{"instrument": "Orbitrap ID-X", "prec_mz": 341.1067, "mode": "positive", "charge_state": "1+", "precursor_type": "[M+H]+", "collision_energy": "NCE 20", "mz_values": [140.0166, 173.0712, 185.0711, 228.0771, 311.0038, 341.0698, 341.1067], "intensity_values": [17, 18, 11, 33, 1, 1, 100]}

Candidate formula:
C17H16N4O2S
RDBE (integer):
12
Output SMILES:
C(=O)(c1sc(C)nc1C)N1CCc2nc3ccccn3c(=O)c2C1
